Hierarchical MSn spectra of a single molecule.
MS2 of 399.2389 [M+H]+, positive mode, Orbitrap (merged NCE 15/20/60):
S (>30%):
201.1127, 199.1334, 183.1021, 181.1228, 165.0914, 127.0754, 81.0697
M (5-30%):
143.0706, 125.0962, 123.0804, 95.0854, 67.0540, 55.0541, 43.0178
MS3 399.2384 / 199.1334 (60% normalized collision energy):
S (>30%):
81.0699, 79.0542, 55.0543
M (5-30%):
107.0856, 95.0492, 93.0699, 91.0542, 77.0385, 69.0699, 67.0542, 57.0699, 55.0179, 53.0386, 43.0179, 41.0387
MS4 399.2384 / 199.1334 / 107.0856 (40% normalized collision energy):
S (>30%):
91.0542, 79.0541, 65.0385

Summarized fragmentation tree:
C21H35O7+, minus C10H16O4 gives C11H19O3+, minus C3H8O3 gives C8H11+
{"formula": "C21H34O7", "class": "Organic acids and derivatives > Carboxylic acids and derivatives > Dicarboxylic acids and derivatives", "smiles": "CCC(CC1CCC(C(C)C(=O)O)O1)OC(=O)C(C)C1CCC(CC(C)=O)O1"}
